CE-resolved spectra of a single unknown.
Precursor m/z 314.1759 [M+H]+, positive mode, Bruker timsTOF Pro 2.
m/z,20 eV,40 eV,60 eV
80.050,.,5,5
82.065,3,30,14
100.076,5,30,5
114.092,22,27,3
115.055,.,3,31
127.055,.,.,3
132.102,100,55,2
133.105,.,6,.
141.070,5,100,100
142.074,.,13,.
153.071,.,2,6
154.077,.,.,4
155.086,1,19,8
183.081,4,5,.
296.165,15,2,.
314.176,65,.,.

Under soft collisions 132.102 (C6H14NO2+) leads; under hard collisions 141.070 (C11H9+) leads.
FRAGMENTS	296.165 C19H22NO2+; 155.086 C12H11+; 141.070 C11H9+; 132.102 C6H14NO2+; 114.092 C6H12NO+; 100.076 C5H10NO+; 82.065 C5H8N+
FORMULA	C19H23NO3
SMILES	COC1CC(CO)N(C(=O)CCc2ccc3ccccc3c2)C1
NAME	1-[(2S,4S)-2-(hydroxymethyl)-4-methoxypyrrolidin-1-yl]-3-(naphthalen-2-yl)propan-1-one
